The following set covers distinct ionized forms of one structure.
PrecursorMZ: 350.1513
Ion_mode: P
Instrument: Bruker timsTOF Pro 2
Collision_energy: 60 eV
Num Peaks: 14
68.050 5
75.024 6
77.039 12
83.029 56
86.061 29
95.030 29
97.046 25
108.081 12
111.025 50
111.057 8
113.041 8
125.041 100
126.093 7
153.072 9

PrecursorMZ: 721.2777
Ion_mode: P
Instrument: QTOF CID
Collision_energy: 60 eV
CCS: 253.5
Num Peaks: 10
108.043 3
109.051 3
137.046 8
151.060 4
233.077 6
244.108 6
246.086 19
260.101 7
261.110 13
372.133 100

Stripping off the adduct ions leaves 349.1440 from 350.1513 as [M+H]+; 349.1442 from 721.2777 as [2M+Na]+.
FORMULA	C17H20FN3O4
FRAGMENTS	from the [2M+Na]+ precursor, 372.133 C17H20FN3NaO4+, 244.108 C13H14N3O2+
SMILES	CCC(Oc1ccccc1F)C(=O)N1CC(O)CC1c1nc(C)no1
NAME	2-(2-fluorophenoxy)-1-[(2R,4R)-4-hydroxy-2-(3-methyl-1,2,4-oxadiazol-5-yl)pyrrolidin-1-yl]butan-1-one
